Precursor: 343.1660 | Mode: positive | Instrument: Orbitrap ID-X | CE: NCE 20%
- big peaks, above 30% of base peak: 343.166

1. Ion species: [M+H]+
2. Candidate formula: C20H18N6
